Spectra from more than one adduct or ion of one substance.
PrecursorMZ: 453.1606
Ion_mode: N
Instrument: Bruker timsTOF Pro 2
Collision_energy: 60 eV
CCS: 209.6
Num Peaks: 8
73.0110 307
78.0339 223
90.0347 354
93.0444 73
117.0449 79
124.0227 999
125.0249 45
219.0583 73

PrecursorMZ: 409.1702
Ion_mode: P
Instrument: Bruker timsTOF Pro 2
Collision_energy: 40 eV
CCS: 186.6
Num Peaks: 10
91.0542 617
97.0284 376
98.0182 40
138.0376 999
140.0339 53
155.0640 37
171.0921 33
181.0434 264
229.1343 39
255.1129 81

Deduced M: 408.1624 from 453.1606 as [M+HCOO]-, 408.1629 from 409.1702 as [M+H]+.
FORMULA	C22H24N4O2S
FRAGMENTS	from the [M+H]+ precursor, 255.1129 C15H15N2O2+; 181.0434 C8H9N2OS+; 138.0376 C7H8NS+; 97.0284 C5H5O2+; 91.0542 C7H7+
SMILES	n1cc(C2OCCC2C(=O)NCc2nc(C3CC3)cs2)cn1Cc1ccccc1
NAME	(2S,3S)-2-(1-benzyl-1H-pyrazol-4-yl)-N-[(4-cyclopropyl-1,3-thiazol-2-yl)methyl]oxolane-3-carboxamide
